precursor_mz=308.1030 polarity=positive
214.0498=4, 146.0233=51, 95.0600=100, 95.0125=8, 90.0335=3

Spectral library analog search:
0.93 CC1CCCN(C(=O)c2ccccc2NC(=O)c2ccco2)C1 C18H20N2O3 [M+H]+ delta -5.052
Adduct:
[M+H]+
Formula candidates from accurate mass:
C17H13N3O3 (+0.1 ppm), C10H18F4NO3P (-1.0 ppm), C9H17N5O5S (+2.2 ppm), C11H19Cl2N5O (-3.1 ppm), C12H13F4N3O2 (+4.3 ppm); 21 CHNOPSFCl formulas within 5 ppm
Top-ranked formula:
C17H13N3O3
Functional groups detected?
amide; benzene ring; pyridine; furan
Annotation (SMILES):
O=C(Nc1ccccc1C(=O)Nc1ccncc1)c1ccco1
MS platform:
Orbitrap ID-X
Collision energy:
NCE 60
